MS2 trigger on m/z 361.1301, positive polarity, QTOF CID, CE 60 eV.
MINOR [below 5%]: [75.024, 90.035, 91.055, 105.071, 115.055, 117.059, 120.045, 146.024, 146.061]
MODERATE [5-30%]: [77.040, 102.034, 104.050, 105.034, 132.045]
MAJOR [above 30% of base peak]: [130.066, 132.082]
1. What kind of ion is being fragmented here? [M+H-NH3]+
2. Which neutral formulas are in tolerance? C20H19N5O3 (+1.5 ppm), C12H24ClN9OS (-5.1 ppm), C14H27ClF3N3OS (-5.8 ppm), C13H24FN7OS2 (+6.9 ppm), C14H24ClN5O5 (+7.4 ppm); 94 CHNOPSFCl formulas within 10 ppm
3. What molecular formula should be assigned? C20H19N5O3
4. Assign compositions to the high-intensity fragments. 132.082 C9H10N+, 132.045 C8H6NO+, 130.066 C9H8N+, 102.034 C7H4N+, 77.040 C6H5+
5. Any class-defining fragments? 77.040 = phenyl
6. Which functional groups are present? amide; benzene ring
7. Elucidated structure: NC(=O)C1Cc2ccccc2CN1C(=O)CCn1nnc2ccccc2c1=O
